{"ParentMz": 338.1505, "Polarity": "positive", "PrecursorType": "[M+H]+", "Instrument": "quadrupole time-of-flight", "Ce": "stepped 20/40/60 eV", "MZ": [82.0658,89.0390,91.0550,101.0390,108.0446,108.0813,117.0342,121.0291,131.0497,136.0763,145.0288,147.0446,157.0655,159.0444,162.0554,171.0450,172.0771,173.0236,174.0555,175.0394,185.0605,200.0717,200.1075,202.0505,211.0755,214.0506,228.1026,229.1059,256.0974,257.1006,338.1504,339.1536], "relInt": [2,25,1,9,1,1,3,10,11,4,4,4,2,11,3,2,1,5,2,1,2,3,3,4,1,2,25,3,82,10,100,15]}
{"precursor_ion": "C19H20N3O3+", "fragments": "256.0974 C15H14NO3+, 228.1026 C14H14NO2+, 173.0236 C10H5O3+, 131.0497 C9H7O+, 101.0390 C8H5+", "formula": "C19H19N3O3", "rdbe": "12", "smiles": "Cc1cnn(C2CCCN(C(=O)c3cc(=O)c4ccccc4o3)C2)c1"}
